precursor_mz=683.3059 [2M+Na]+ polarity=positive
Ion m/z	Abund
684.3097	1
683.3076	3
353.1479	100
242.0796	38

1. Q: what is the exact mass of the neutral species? 330.1580
2. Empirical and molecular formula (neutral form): C18H22N2O4
3. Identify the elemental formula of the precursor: C36H44N4NaO8+
4. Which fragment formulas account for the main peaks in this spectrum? 353.1479 C18H22N2NaO4+; 242.0796 C12H13NNaO3+
5. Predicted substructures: carboxylic acid; amide; lactam; benzene ring; piperidine
6. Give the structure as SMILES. O=C1Nc2ccccc2CC1CCC(=O)N1CCCCC1C(=O)O
7. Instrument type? Bruker timsTOF Pro 2
8. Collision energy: stepped 20/40/60 eV
9. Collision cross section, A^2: 254.5
